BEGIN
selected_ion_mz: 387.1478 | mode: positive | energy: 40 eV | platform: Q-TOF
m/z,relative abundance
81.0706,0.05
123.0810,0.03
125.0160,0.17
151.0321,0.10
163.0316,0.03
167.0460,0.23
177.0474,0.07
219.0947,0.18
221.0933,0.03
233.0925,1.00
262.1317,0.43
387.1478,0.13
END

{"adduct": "[M+H]+", "formula": "C21H23ClN2O3", "fragments": "262.1317 C14H18N2O3+; 233.0925 C12H13N2O3+; 219.0947 C14H16Cl+; 163.0316 C10H8Cl+; 151.0321 C9H8Cl+; 125.0160 C7H6Cl+; 123.0810 C8H11O+; 81.0706 C6H9+", "smiles": "O=C1NC(=O)C2CN(C(=O)C3(Cc4ccc(Cl)cc4)CC4CCC3C4)CC12"}
